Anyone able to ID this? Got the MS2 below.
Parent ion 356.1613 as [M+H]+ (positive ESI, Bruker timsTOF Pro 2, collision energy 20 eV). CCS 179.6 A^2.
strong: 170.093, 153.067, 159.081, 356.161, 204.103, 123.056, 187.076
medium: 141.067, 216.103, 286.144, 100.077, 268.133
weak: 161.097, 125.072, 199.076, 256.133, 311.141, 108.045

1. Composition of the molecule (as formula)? C19H21N3O4
2. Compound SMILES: Cc1ccc2c(CC(=O)NC3(c4ncon4)CCOCC3)coc2c1C
